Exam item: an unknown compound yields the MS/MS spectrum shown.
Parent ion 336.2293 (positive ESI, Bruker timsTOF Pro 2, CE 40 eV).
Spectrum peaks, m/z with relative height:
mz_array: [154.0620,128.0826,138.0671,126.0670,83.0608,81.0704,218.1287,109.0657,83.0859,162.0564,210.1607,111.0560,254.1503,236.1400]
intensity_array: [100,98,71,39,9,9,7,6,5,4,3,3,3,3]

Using [M+H]+, the arithmetic 336.2293 - 1.0073 gives 335.2220 Da for M.
Filtering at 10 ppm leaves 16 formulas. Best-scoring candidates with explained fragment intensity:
C15H30FN3O4 0.0 ppm, 97%
C16H34NO4P -1.6 ppm, 95%
C18H29N3O3 +3.4 ppm, 100%
C13H30ClN7O +5.9 ppm, 84%
Taking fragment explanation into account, C18H29N3O3 ranks highest (+3.4 ppm; RDBE 6).
Explained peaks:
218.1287 C12H16N3O+, loss of C6H14O2
154.0620 C6H8N3O2+, loss of C12H22O
138.0671 C6H8N3O+, loss of C12H22O2
128.0826 C5H10N3O+, loss of C13H20O2
126.0670 C5H8N3O+, loss of C13H22O2
109.0657 C7H9O+, loss of C11H21N3O2
83.0859 C6H11+, loss of C12H19N3O3
83.0608 C4H7N2+, loss of C14H23NO3
81.0704 C6H9+, loss of C12H21N3O3
Substructure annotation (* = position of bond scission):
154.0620 *C(=O)Nc1c(C)n(C)n(*)c1=O
128.0826 *Nc1c(C)n(C)n(*)c1=O
126.0670 *Nc1c(C)n(C)n(*)c1=O
109.0657 *C(=O)C(*)(C)C1CCC1
It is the C18H29N3O3 compound drawn as Cc1c(NC(=O)C(C)(O)C2CCC2)c(=O)n(C2CCCCC2)n1C.
WARNING: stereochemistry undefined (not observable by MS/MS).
